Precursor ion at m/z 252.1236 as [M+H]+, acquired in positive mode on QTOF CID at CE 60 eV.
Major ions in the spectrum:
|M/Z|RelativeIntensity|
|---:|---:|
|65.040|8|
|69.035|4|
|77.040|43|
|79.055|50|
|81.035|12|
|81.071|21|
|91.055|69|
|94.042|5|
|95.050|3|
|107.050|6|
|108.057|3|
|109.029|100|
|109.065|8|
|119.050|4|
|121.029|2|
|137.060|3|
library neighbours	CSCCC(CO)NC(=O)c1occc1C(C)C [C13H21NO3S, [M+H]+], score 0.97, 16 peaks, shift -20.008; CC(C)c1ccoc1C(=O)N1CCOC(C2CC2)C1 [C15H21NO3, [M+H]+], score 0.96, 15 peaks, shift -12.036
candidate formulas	C13H17NO4 (+2.3 ppm), C14H13N5 (-3.1 ppm), C8H18ClN5O2 (+5.7 ppm); 9 CHNOPSFCl formulas within 10 ppm
formula	C13H17NO4
fragments	109.029 C6H5O2+; 91.055 C7H7+; 81.071 C6H9+; 79.055 C6H7+; 77.040 C6H5+
smiles	CC(C)c1ccoc1C(=O)NC1CC(C(=O)O)C1
name	(1s,3s)-3-[3-(propan-2-yl)furan-2-amido]cyclobutane-1-carboxylic acid
